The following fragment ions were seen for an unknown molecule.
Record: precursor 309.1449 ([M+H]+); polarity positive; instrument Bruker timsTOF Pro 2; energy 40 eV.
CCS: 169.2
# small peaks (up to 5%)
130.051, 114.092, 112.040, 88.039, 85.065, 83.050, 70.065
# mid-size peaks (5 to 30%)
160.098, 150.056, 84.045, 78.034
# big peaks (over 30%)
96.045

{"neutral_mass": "308.1372", "precursor_ion": "C15H21N2O5+", "formula": "C15H20N2O5", "rdbe": "7", "groups": "carboxylic acid; amide; pyridine", "smiles": "C(C(=O)O)N(C(=O)CCn1ccccc1=O)C1CCOCC1"}
